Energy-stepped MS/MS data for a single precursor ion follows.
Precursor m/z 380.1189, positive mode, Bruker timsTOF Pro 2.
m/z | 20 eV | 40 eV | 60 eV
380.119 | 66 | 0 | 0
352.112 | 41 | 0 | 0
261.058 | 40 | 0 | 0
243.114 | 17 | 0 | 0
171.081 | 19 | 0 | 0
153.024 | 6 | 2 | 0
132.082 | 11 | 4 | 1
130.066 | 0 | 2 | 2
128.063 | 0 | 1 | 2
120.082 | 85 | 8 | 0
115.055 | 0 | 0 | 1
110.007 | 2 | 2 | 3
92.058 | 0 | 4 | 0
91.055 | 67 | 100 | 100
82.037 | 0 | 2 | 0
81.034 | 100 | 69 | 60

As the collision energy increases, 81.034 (C5H5O+) gives way to 91.055 (C7H7+) as the dominant ion.
What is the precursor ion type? [M+H]+. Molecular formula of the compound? C19H17N5O2S. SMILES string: O=C(Cn1nnc(-c2cccs2)n1)N(Cc1ccccc1)Cc1ccco1.
